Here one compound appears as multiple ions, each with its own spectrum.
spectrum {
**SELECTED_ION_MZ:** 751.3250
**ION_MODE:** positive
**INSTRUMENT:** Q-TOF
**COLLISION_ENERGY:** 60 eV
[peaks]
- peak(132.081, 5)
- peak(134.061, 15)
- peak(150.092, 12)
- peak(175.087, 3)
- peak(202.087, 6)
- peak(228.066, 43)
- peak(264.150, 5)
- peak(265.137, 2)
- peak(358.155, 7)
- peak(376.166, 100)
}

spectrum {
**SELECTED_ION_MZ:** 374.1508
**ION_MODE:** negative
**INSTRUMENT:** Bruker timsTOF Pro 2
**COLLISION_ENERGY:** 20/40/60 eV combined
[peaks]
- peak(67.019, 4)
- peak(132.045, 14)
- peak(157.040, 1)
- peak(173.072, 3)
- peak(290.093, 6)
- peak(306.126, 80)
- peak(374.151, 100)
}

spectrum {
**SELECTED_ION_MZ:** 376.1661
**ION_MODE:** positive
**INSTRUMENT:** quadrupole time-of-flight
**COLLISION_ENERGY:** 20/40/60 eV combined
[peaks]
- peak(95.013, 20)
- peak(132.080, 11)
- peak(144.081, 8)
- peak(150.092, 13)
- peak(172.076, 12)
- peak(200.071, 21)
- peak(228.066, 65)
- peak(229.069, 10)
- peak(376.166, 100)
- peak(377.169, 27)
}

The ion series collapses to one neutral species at 375.1589 from 751.3250 as [2M+H]+; 375.1581 from 374.1508 as [M-H]-; 375.1588 from 376.1661 as [M+H]+.
Proposed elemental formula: C22H21N3O3
Assigned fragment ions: from the [M+H]+ precursor, 228.066 C13H10NO3+, 200.071 C12H10NO2+, 172.076 C11H10NO+, 132.080 C9H10N+, 95.013 C5H3O2+
Inferred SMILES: Cc1ccc(C(=O)Nc2cccc3c2CCN3C)cc1NC(=O)c1ccco1
